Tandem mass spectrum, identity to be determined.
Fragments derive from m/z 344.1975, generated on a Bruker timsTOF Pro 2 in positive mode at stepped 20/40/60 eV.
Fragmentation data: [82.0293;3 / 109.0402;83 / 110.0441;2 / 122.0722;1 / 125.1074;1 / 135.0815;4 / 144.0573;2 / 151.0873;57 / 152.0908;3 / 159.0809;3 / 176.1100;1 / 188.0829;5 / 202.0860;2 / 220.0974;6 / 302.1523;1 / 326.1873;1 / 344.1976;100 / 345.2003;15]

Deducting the [M+H]+ adduct from the precursor gives 344.1975 - 1.0073 = 343.1902 Da.
formula_candidates=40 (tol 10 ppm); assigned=C19H25N3O3; error=+1.8 ppm; rdbe=9
Fragment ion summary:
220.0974 C12H14NO3+, loss of C7H12N2
188.0829 C10H10N3O+, loss of C9H16O2
151.0873 C8H11N2O+, loss of C11H15NO2
135.0815 C9H11O+, loss of C10H15N3O2
109.0402 C5H5N2O+, loss of C14H21NO2
Spectrum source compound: COc1cccc(C2CC(O)CN2C(=O)c2cnn(C(C)C)c2C)c1, C19H25N3O3.
Stereoisomers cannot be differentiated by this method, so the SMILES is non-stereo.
